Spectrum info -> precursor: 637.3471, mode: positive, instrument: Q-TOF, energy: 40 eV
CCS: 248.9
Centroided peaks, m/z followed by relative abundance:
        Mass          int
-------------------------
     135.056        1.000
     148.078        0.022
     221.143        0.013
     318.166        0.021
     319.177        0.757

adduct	[2M+H]+
formula	C16H22N4O3
groups	amide; pyridine; piperazine
smiles	CNc1ccc(C(=O)N2CCN(C(=O)C3CCCO3)CC2)cn1
